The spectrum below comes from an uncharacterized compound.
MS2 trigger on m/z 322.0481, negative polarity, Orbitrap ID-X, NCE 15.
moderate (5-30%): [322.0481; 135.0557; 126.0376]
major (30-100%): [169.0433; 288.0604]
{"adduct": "[M-H]-", "neutral_mass": "323.0562", "precursor_ion": "C14H13FN3OS2-", "formula": "C14H14FN3OS2", "rdbe": "9", "smiles": "Cc1sc(NC(=S)Nc2ccc(F)cc2)c(C(N)=O)c1C"}
